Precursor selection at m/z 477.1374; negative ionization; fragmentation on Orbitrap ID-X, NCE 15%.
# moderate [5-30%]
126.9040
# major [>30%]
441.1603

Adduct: [M+Cl]-
Formula: C22H26N4O4S
Fragments: 441.1603 C22H25N4O4S-
Name: N,2-DIMETHYL-N-(4-METHYLPHENYL)-5-[4-(PIPERIDINE-1-CARBONYL)-1H-PYRAZOL-5-YL]FURAN-3-SULFONAMIDE
Smiles: Cc1ccc(N(C)S(=O)(=O)c2cc(-c3[nH]ncc3C(=O)N3CCCCC3)oc2C)cc1
